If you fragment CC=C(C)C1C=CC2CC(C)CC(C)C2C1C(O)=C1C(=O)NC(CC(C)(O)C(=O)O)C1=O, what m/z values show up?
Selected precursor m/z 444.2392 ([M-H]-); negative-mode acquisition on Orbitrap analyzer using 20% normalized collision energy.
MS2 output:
# mass,Abundance
87.009,28.0
138.056,4.4
158.046,5.7
340.190,2.2
400.248,9.2
426.227,8.9
444.237,100.0
